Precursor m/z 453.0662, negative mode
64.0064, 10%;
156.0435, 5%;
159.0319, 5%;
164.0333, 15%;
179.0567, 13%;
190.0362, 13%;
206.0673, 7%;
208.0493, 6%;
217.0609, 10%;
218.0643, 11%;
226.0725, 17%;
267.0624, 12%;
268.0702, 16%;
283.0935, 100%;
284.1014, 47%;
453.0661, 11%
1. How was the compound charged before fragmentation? [M-H]-
2. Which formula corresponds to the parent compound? C20H19BrN6O2
3. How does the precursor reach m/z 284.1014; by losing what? C7H6Br
4. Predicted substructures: benzene ring; pyridine; imidazole; pyrimidine; aryl bromide
5. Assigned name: 7-[(3-bromophenyl)methyl]-1,3-dimethyl-8-(3-pyridinylmethylamino)purine-2,6-dione
6. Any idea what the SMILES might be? c1(=O)c2c(nc(NCc3cccnc3)n2Cc2cccc(Br)c2)n(C)c(=O)n1C
7. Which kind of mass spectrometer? Orbitrap ID-X, MSn scans merged into one pseudo-MS2
8. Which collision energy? NCE 20/30/40/60 merged
